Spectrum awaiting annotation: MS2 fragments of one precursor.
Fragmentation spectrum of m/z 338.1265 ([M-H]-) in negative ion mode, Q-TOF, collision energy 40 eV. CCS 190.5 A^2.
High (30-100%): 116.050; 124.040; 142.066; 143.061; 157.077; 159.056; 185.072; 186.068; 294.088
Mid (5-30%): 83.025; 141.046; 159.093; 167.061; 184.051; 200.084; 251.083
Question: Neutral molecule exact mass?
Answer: 339.1331
Question: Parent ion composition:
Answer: C17H16N5O3-
Question: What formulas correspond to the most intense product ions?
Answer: 186.068 C10H8N3O-, 185.072 C11H9N2O-, 116.050 C8H6N-
Question: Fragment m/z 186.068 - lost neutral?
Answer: C7H8N2O2
Question: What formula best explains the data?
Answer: C17H17N5O3
Question: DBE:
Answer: 12
Question: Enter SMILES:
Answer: c1coc(C)c1C(=O)NC(C)c1ccc(-n2cc(C(N)=O)nn2)cc1
